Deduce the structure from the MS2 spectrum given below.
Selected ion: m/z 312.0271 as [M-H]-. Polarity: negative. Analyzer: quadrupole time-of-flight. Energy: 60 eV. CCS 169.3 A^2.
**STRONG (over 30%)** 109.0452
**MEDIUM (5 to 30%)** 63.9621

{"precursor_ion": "C14H12ClFNO2S-", "fragments": "109.0452 C7H6F-; 63.9621 O2S-", "formula": "C14H13ClFNO2S", "rdbe": "8", "smiles": "Cc1cc(S(=O)(=O)NCc2ccccc2Cl)ccc1F"}
